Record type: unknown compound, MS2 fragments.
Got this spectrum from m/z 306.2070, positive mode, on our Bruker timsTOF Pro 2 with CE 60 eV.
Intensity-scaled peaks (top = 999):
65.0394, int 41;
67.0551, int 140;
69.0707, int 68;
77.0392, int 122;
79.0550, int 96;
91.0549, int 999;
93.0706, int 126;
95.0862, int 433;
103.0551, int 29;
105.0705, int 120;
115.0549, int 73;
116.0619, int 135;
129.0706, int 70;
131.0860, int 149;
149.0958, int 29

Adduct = [M+H]+
Neutral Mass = 305.1991
Precursor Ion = C18H28NO3+
Fragments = 131.0860 C10H11+, 95.0862 C7H11+, 91.0549 C7H7+
Diagnostic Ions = 91.0549 = benzyl/tropylium, 77.0392 = phenyl
Formula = C18H27NO3
Rdbe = 6
Groups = amide; alcohol; benzene ring
Smiles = c1ccc(C(C)C(C)(O)C(=O)NCC2CCC(C)(C)O2)cc1
